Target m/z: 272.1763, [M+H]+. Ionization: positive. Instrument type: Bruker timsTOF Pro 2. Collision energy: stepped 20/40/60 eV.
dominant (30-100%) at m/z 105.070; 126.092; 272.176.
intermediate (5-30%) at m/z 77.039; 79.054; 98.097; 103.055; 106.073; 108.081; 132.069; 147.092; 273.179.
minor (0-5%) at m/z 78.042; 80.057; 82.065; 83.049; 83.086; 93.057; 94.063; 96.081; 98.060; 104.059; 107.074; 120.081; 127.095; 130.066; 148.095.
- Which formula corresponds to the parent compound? C16H21N3O
- Give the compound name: (2S,4S)-2-methyl-4-{3-[(2-methylphenyl)methyl]-1,2,4-oxadiazol-5-yl}piperidine
- Structure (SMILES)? Cc1ccccc1Cc1noc(C2CCNC(C)C2)n1
